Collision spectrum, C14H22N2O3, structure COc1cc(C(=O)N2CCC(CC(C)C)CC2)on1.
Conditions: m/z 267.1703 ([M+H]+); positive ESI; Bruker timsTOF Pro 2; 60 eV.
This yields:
strong (>30%): 126.0193
medium (5-30%): 70.0293 83.0010 98.0242 167.1557
weak (<5%): 68.9977 79.0546 81.0706 83.0866 84.0812 91.0546 96.0817 98.0607 98.0971 108.0455 140.1445
CCS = 165.0
